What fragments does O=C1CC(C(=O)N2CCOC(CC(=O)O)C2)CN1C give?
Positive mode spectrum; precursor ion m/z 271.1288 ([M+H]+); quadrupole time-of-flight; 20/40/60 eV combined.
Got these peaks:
86.0609 11
98.0611 20
128.0714 31
146.0819 9
211.1085 22
228.0874 100
253.1196 27
271.1295 77
Ion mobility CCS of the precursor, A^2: 160.4
